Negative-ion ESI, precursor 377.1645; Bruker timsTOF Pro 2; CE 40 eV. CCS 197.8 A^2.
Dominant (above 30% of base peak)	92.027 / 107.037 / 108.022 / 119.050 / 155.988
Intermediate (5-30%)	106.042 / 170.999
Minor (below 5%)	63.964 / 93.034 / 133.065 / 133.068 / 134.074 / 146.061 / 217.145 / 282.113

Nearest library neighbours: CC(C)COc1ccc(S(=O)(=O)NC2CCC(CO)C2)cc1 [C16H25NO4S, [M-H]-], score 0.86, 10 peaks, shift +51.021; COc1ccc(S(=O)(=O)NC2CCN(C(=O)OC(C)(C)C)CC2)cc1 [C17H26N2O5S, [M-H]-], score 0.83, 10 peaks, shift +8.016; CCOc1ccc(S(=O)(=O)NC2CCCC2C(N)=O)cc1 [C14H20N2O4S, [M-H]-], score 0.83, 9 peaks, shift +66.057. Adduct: [M-H]-. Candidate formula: C18H26N4O3S. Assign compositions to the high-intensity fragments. 93.034 C6H5O-, 92.027 C4H2N3-. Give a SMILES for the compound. n1(C)ncnc1COc1ccc(S(=O)(=O)NC2CCCCCCC2)cc1.
